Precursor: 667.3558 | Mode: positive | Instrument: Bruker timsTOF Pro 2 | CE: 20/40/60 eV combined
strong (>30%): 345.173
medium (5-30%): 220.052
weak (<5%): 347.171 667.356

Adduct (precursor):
[2M+Na]+
Enter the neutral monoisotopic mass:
322.1827
Write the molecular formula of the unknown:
C16H26N4OS
Formula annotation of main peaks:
345.173 C16H26N4NaOS+; 220.052 C8H11N3NaOS+
Assigned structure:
C1CC(C2CCCN2C(=O)NCc2nnc(C(C)(C)C)s2)C1
